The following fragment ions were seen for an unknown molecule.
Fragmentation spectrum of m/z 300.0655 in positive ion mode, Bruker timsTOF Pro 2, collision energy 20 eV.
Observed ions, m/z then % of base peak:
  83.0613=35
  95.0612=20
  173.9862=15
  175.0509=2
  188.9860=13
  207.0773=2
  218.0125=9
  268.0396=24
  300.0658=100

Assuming [M+H]+, what neutral mass results? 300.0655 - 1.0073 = 299.0582 Da.
Of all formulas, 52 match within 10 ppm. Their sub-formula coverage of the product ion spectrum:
C10H11FN5O3P -0.4 ppm, 100%
C11H13N3O5S +2.1 ppm, 100%
C14H10ClN5O +2.8 ppm, 100%
C13H10N5O2P +3.4 ppm, 100%
C8H11F2N3O7 +5.7 ppm, 100%
No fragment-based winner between C11H13N3O5S and C14H10ClN5O; C11H13N3O5S is assigned (+2.1 ppm, RDBE 7).
Observed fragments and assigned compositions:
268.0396 C10H10N3O4S+, loss of methanol (CH4O)
218.0125 C7H8NO5S+, loss of C4H6N2
188.9860 C6H5O5S+, loss of C5H9N3
173.9862 C5H4NO4S+, loss of C6H10N2O
95.0612 C5H7N2+, loss of C6H7NO5S
83.0613 C4H7N2+, loss of C7H7NO5S
Suggested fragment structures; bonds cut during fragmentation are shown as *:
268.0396 *C(=O)c1ccc(S(=O)(=O)NCc2c[nH]nc2C)o1
218.0125 *CNS(=O)(=O)c1ccc(C(=O)OC)o1
188.9860 *S(=O)(=O)c1ccc(C(=O)OC)o1
173.9862 *NS(=O)(=O)c1ccc(C(*)=O)o1
Assigned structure COC(=O)c1ccc(S(=O)(=O)NCc2c[nH]nc2C)o1; molecular formula C11H13N3O5S.
